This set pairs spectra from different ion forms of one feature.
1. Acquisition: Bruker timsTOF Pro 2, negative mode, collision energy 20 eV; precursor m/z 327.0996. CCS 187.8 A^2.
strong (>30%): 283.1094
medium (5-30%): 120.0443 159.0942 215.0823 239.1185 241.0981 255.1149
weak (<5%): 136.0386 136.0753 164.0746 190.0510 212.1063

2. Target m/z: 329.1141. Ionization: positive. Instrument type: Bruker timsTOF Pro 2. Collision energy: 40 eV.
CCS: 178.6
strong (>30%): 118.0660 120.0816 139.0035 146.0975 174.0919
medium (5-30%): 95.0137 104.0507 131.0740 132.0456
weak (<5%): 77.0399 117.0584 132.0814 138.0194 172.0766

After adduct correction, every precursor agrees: 328.1069 from 327.0996 as [M-H]-; 328.1068 from 329.1141 as [M+H]+.
Formula: C17H16N2O5
Fragments: from the [M-H]- precursor, 283.1094 C16H15N2O3-, 255.1149 C15H15N2O2-, 241.0981 C14H13N2O2-, 215.0823 C12H11N2O2-, 159.0942 C10H11N2-
Smiles: C1(NC(=O)c2ccc(C(=O)O)o2)CC(C)N(c2ccccc2)C1=O
